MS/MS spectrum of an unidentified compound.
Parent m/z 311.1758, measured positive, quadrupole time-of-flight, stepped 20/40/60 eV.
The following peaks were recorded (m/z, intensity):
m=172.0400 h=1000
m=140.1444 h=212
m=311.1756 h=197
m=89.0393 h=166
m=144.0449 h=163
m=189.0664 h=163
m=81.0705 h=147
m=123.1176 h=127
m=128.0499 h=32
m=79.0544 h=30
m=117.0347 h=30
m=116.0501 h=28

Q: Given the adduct [M+H-H2O]+, what is the neutral mass? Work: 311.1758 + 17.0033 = 328.1791 Da.
Note: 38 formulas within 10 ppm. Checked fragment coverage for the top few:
C12H24N8OS -0.9 ppm, 99%
C19H24N2O3 +1.2 ppm, 100%
C13H25N6O2P +4.3 ppm, 100%
C12H21FN8O2 +5.9 ppm, 100%
Equal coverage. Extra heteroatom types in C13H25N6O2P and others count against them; C19H24N2O3 stands (+1.2 ppm, RDBE 9).
Taking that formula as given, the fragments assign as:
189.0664 C10H9N2O2+, loss of C9H14
172.0400 C10H6NO2+, loss of C9H17N
144.0449 C9H6NO+, loss of C10H17NO
140.1444 C9H18N+, loss of C10H5NO2
128.0499 C9H6N+, loss of C10H17NO2
123.1176 C9H15+, loss of C10H8N2O2
81.0705 C6H9+, loss of C13H14N2O2
79.0544 C6H7+, loss of C13H16N2O2
Structure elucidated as CC1(C)CCCC(O)(CNC(=O)c2c[nH]c(=O)c3ccccc23)C1; its formula is C19H24N2O3.
FYI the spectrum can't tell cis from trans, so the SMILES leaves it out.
